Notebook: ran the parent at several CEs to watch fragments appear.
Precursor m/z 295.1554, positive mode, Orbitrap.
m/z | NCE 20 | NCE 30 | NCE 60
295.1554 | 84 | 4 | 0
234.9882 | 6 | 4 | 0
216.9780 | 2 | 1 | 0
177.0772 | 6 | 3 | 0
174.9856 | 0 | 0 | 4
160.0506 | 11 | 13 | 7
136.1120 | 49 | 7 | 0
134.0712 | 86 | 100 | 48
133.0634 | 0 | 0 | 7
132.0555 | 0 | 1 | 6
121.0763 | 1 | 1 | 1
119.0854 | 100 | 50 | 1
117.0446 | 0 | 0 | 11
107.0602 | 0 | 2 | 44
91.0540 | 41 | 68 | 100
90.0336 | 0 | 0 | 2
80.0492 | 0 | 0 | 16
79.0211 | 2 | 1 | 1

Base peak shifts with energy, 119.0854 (C9H11+) first, then 91.0540 (C7H7+) at the top of the ramp.
{"adduct": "[M+H]+", "formula": "C17H18N4O", "smiles": "c1n[nH]c2ccc(NC(=O)NCC(C)c3ccccc3)cc12"}
